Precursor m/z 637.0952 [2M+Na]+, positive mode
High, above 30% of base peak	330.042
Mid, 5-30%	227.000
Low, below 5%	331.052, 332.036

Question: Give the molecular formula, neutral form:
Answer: C15H9N5OS
Question: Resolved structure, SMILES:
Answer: c1cnc2nc(Sc3nnc(-c4ccccc4)o3)ccc2n1
Question: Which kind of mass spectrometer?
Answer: Bruker timsTOF Pro 2
Question: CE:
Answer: 40 eV
Question: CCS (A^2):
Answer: 234.0
